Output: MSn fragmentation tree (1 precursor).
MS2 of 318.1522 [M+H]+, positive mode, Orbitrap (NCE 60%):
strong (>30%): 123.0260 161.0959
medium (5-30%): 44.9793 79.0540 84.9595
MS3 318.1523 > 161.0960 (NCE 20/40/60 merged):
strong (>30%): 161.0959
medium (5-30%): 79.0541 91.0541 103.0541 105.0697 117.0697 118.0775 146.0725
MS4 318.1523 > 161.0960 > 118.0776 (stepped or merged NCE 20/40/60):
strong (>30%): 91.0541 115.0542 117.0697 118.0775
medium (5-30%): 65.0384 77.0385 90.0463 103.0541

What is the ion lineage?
C18H24NO2S+ -(C7H11NOS)-> C11H13O+ -(C2H3O)-> C9H10+
1. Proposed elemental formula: C18H23NO2S
2. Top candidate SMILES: CC(C)(C)c1ccc(C(=O)NCCC(O)c2cccs2)cc1
